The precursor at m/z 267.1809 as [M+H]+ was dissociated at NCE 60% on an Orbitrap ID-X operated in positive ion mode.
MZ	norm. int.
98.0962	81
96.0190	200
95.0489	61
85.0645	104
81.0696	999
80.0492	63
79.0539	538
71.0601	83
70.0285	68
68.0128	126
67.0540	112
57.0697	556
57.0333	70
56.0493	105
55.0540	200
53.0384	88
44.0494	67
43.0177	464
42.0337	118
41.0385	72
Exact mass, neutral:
266.1743
Identify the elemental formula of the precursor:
C13H23N4O2+
Major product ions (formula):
96.0190 C3H2N3O+, 81.0696 C6H9+, 79.0539 C6H7+, 57.0697 C4H9+, 43.0177 C2H3O+
What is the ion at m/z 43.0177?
C2H3O+
Neutral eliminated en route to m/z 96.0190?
C10H21NO
Substructure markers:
57.0697 = butyl cation
MolecularFormula:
C13H22N4O2
Note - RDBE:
5
Substructures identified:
amide
Proposed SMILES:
CC(C)(C)n1cc(C(=O)NCC2CCCCO2)nn1
